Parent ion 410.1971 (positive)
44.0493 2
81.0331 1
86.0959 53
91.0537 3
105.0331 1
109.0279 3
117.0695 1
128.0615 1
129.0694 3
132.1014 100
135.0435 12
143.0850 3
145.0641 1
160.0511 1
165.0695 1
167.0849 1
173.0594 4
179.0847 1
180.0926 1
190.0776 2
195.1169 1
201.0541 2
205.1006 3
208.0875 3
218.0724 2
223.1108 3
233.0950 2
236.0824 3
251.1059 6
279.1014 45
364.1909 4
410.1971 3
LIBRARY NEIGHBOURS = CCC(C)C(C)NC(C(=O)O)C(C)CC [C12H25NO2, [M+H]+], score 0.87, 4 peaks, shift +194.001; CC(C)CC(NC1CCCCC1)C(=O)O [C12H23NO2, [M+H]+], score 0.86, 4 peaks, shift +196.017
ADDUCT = [M+H]+
FORMULA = C24H27NO5
FRAGMENTS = 364.1909 C23H26NO3+; 279.1014 C18H15O3+; 251.1059 C17H15O2+; 132.1014 C6H14NO2+; 86.0959 C5H12N+
NEUTRAL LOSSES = CH2O2 (formic acid (or H2O + CO)) to 364.1909
DIAGNOSTIC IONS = 91.0537 = benzyl/tropylium; 86.0959 = leucine/isoleucine immonium
SMILES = Cc1c(Cc2ccccc2)c(=O)oc2c(CNC(CC(C)C)C(=O)O)c(O)ccc12
NAME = EiM07-17296
INSTRUMENT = Orbitrap ID-X
COLLISION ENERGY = merged NCE 20/30/60
